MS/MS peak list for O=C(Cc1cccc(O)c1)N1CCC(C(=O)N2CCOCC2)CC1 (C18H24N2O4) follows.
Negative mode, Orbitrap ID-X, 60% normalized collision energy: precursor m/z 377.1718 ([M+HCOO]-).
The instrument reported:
ProductMz	I [%]	Annotation
44.9977	63
107.0499	13	C7H7O-
110.0608	3	C6H8NO-
128.0713	100	C6H10NO2-
133.0291	34	C8H5O2-
216.1029	5	C13H14NO2-
244.0980	38	C14H14NO3-
262.1085	3	C14H16NO4-
